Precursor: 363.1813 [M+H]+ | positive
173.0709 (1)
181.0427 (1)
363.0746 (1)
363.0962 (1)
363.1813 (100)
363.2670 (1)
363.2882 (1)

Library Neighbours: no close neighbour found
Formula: C21H22N4O2
Instrument: Orbitrap ID-X
Collision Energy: NCE 20
